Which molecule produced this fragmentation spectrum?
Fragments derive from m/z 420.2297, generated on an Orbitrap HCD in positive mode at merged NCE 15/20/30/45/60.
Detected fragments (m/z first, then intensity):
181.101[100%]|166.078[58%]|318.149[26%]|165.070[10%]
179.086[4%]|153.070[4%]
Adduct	[M+H]+
Formula	C25H29N3O3
Smiles	COc1nc(OCc2cccc(-c3ccccc3)c2C)ccc1CNCCNC(C)=O
